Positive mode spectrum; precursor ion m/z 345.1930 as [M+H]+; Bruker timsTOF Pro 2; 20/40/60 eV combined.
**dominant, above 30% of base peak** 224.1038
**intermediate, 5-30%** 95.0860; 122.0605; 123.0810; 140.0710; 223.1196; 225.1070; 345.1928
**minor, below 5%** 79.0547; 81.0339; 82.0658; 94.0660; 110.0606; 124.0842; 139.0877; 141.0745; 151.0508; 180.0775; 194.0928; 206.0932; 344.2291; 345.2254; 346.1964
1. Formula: C18H24N4O3
2. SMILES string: Cc1noc(C2CC(=O)N(C3CN(C(=O)C=C4CCCCC4)C3)C2)n1
